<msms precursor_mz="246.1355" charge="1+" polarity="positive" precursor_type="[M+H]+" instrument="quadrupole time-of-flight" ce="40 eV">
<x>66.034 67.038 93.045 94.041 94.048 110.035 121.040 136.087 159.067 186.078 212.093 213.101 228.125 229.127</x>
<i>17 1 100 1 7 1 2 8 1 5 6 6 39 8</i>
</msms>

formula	C12H15N5O
name	5-methyl-N-[3-(propan-2-yl)-1H-pyrazol-5-yl]pyrazine-2-carboxamide
smiles	Cc1cnc(C(=O)Nc2cc(C(C)C)n[nH]2)cn1
